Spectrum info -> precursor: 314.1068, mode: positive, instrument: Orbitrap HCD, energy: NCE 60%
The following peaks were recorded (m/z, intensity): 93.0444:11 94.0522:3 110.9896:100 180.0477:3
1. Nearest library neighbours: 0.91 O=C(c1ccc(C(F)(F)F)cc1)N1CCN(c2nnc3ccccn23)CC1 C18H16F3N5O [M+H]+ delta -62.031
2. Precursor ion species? [M+H]+
3. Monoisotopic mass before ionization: 313.0997
4. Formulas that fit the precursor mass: C15H15N5OS (-0.7 ppm), C13H17FN3O3P (+1.2 ppm), C14H19NO5S (+3.6 ppm); 22 CHNOPSFCl formulas within 5 ppm
5. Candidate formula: C15H15N5OS
6. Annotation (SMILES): s1cccc1C(=O)N1CCN(c2nnc3ccccn23)CC1
7. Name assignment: 1-(THIOPHENE-2-CARBONYL)-4-{[1,2,4]TRIAZOLO[4,3-A]PYRIDIN-3-YL}PIPERAZINE
